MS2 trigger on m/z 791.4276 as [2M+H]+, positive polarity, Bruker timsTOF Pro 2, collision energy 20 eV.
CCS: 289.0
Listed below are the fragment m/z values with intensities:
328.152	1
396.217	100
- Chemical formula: C24H29NO4
- Annotated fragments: 396.217 C24H30NO4+
- SMILES: c1(OC)ccc(N(C(=O)c2ccc(OCC3CCCO3)cc2)C(C)C2CC2)cc1
